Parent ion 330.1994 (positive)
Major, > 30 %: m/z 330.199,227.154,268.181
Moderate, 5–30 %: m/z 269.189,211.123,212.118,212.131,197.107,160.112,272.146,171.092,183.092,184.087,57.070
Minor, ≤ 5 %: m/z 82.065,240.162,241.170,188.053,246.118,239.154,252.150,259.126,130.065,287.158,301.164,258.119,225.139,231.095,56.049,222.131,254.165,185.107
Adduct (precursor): [M+H]+
Which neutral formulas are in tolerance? C17H29FNO2P (+0.4 ppm), C11H23N9O3 (-0.8 ppm), C19H27N3S (-1.4 ppm), C13H26F3N3O3 (-1.5 ppm); 13 CHNOPSFCl formulas within 5 ppm
MolecularFormula: C19H27N3S
MS2 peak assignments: 269.189 C17H23N3+, 268.181 C17H22N3+, 227.154 C15H19N2+, 212.131 C14H16N2+, 212.118 C13H14N3+, 211.123 C14H15N2+, 197.107 C13H13N2+, 160.112 C11H14N+
Report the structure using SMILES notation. CCSC1=NC2(CCNCC2)N=C1c1ccc(C(C)(C)C)cc1
Instrument: Orbitrap ID-X, MSn scans merged into one pseudo-MS2
Which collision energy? stepped or merged NCE 20/40/45/60
